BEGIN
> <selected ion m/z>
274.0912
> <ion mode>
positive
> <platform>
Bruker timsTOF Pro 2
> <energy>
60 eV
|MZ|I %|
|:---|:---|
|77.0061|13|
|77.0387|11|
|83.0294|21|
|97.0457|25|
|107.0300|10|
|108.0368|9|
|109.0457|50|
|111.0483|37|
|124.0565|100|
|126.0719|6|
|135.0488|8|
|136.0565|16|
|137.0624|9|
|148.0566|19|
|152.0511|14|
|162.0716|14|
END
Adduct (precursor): [M+H]+. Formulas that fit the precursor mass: C12H16FNO3S (+1.6 ppm), C9H17F2NO4S (-2.6 ppm), C7H12ClN9O (-5.2 ppm), C6H17FN5O2PS (+5.4 ppm), C8H16FNO8 (-7.6 ppm); 26 CHNOPSFCl formulas within 10 ppm. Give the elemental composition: C12H16FNO3S. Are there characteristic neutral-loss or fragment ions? 109.0457 = fluorobenzyl, 77.0387 = phenyl. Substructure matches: amide; sulfone; benzene ring; aryl fluoride. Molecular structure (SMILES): CCS(=O)(=O)C(C)C(=O)Nc1cc(F)ccc1C.
